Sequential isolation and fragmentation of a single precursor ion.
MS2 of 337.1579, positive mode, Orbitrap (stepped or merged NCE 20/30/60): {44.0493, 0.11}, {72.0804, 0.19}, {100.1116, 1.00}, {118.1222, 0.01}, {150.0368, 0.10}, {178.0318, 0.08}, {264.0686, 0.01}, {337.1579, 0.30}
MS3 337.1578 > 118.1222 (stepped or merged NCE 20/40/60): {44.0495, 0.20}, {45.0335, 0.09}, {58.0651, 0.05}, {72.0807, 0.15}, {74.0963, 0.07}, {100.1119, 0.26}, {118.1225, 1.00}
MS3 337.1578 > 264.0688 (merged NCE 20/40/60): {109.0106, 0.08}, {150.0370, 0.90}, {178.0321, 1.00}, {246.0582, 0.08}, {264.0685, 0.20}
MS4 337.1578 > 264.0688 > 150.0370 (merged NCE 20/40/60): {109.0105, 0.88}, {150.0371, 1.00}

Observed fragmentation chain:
C17H25N2O3S+ -(C11H9NO2S)-> C6H16NO+
C17H25N2O3S+ -(C4H11N)-> C13H14NO3S+ -(C5H6O3)-> C8H8NS+
Precursor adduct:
[M+H]+
From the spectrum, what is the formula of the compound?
C17H24N2O3S
Compound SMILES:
CCN(CC)CCOC(=O)CC1(C)Sc2ccccc2NC1=O
